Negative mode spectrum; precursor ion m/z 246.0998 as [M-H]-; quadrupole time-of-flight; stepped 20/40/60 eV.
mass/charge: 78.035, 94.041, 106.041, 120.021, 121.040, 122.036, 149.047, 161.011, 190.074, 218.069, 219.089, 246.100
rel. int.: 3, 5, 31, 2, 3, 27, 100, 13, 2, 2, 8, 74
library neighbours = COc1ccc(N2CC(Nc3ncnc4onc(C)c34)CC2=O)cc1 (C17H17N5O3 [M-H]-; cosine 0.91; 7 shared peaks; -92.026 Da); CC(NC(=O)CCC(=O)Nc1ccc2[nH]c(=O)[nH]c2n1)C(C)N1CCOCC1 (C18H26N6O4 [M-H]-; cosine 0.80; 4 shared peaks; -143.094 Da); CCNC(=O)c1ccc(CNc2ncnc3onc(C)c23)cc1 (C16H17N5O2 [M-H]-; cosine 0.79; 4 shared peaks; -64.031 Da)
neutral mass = 247.1069
formula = C11H13N5O2
fragments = 219.089 C10H11N4O2-; 149.047 C6H5N4O-; 122.036 C5H4N3O-; 106.041 C5H4N3-; 94.041 C4H4N3-; 78.035 C5H4N-
neutral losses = CHN (hydrogen cyanide) to 219.089
smiles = Cc1noc2ncnc(N(CC(N)=O)C3CC3)c12
name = 2-[cyclopropyl({3-methyl-[1,2]oxazolo[5,4-d]pyrimidin-4-yl})amino]acetamide
